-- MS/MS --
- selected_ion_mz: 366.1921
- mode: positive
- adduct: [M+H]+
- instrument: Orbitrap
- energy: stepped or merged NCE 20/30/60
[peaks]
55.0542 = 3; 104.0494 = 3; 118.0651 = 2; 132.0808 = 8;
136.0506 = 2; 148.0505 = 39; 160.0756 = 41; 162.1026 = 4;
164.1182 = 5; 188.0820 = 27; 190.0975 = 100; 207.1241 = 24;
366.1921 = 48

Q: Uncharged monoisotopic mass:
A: 365.1852
Q: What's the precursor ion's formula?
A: C20H24N5O2+
Q: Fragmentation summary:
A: 190.0975 C10H12N3O+; 160.0756 C10H10NO+; 148.0505 C7H6N3O+
Q: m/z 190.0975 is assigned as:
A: C10H12N3O+
Q: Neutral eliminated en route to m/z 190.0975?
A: C10H12N2O
Q: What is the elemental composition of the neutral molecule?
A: C20H23N5O2
Q: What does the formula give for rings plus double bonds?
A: 12
Q: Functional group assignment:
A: lactam; urea; benzene ring; pyridine; pyrrolidine
Q: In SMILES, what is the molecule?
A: O=C(Nc1ccc(N2CCCC2)nc1)NC1CC(=O)N(c2ccccc2)C1
